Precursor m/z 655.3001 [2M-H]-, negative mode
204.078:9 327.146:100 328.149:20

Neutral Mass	328.1535
Formula	C17H20N4O3
Rdbe	10
Name	N-[1-(3,5-dimethyl-1,2-oxazol-4-yl)ethyl]-1-ethyl-2-oxo-2,3-dihydro-1H-1,3-benzodiazole-5-carboxamide
Smiles	CCn1c(=O)[nH]c2cc(C(=O)NC(C)c3c(C)noc3C)ccc21
Instrument	Bruker timsTOF Pro 2
Collision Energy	40 eV
Ccs	273.2
